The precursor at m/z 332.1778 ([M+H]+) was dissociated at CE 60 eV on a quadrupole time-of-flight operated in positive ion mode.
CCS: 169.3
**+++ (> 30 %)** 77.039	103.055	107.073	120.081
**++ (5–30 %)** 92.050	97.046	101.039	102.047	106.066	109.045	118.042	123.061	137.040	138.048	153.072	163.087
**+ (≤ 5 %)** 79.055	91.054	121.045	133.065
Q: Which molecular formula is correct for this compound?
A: C18H22FN3O2
Q: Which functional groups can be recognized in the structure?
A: methoxy, urea, benzene ring, pyridine, aryl fluoride
Q: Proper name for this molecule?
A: 3-[1-(2-fluoro-6-methoxyphenyl)ethyl]-1-[2-(6-methylpyridin-3-yl)ethyl]urea
Q: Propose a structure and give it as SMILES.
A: COc1cccc(F)c1C(C)NC(=O)NCCc1ccc(C)nc1
